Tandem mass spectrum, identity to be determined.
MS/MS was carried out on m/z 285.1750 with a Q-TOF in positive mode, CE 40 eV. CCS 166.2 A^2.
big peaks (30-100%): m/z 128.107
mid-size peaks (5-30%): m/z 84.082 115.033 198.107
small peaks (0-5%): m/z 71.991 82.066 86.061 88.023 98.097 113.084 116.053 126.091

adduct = [M+H]+
neutral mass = 284.1671
precursor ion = C13H25N4OS+
fragments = 198.107 C9H16N3S+, 128.107 C7H14NO+, 84.082 C5H10N+
formula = C13H24N4OS
rdbe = 4
groups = tertiary amine, aniline nitrogen, morpholine
smiles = CC(CN1CCOCC1)Nc1nc(C(C)(C)C)ns1
name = 3-tert-butyl-N-[1-(morpholin-4-yl)propan-2-yl]-1,2,4-thiadiazol-5-amine
